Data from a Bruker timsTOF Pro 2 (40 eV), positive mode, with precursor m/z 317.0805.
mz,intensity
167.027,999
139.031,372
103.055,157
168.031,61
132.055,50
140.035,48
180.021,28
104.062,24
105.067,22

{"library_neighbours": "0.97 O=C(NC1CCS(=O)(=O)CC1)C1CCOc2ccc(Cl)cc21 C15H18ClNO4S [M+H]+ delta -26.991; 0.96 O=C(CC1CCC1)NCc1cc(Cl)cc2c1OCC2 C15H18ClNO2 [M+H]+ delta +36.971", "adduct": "[M+H]+", "candidate_formulas": "C7H15Cl2FN8O (+0.7 ppm), C10H16ClF3N4S (-1.3 ppm), C15H13ClN4O2 (+1.6 ppm), C13H12N6O2S (-3.2 ppm), C10H21O7PS (-4.2 ppm); 76 CHNOPSFCl formulas within 10 ppm", "formula": "C15H13ClN4O2", "smiles": "Cc1noc2ncnc(NCc3cc(Cl)cc4c3OCC4)c12", "name": "N-[(5-chloro-2,3-dihydro-1-benzofuran-7-yl)methyl]-3-methyl-[1,2]oxazolo[5,4-d]pyrimidin-4-amine"}
